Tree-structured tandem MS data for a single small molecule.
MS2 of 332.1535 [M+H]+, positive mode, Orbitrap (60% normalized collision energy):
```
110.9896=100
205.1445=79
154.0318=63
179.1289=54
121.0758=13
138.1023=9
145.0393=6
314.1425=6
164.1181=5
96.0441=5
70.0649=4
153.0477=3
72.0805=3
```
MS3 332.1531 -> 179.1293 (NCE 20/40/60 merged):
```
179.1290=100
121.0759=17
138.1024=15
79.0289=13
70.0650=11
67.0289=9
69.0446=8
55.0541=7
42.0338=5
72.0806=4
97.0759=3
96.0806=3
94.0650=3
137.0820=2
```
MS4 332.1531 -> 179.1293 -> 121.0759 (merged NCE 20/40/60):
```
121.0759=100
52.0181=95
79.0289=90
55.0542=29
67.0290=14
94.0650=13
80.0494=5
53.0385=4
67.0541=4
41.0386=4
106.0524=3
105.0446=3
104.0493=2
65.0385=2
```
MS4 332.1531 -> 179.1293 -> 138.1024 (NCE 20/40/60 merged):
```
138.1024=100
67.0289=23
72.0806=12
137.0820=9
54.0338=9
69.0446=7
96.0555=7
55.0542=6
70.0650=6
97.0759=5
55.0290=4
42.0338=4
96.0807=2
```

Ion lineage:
C16H22N5OS+ -(C7H7NOS)-> C9H15N4+ -(C2H6N2)-> C7H9N2+
C16H22N5OS+ -(C7H7NOS)-> C9H15N4+ -(C2H3N)-> C7H12N3+
Formula: C16H21N5OS
Smiles: Cc1nc(NCCNC(=O)c2cccs2)cc(N2CCCC2)n1
